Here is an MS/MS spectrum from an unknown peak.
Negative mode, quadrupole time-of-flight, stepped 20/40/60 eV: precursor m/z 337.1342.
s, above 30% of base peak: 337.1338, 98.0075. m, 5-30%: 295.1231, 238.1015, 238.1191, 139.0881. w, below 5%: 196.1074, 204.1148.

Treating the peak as [M-H]- leaves a neutral of 337.1342 + 1.0073 = 338.1415 Da.
10 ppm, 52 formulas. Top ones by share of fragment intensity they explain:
C15H22N4O3S +0.6 ppm, 100%
C13H24FN2O5P +2.3 ppm, 100%
C10H17F3N8O2 -3.5 ppm, 100%
C15H22N4O3S and C10H17F3N8O2 explain the fragments about equally well. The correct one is C15H22N4O3S (+0.6 ppm, RDBE 7).
Main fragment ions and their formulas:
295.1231 C13H19N4O2S-, loss of ketene (C2H2O)
238.1191 C11H16N3O3-, loss of C4H5NS
238.1015 C11H16N3OS-, loss of C4H5NO2
196.1074 C9H14N3O2-, loss of C6H7NOS
139.0881 C7H11N2O-, loss of C8H10N2O2S
98.0075 C4H4NS-, loss of C11H17N3O3
Assign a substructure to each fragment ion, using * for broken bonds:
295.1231 *NCC(=O)NCC(=O)NC1(c2nc(C)cs2)CCCC1
238.1191 *C1(NC(=O)CNC(=O)CNC(C)=O)CCCC1
238.1015 *NCC(=O)NC1(c2nc(C)cs2)CCCC1
196.1074 *NCC(=O)NCC(=O)NC1(*)CCCC1
Best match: CC(=O)NCC(=O)NCC(=O)NC1(c2nc(C)cs2)CCCC1 [C15H22N4O3S]
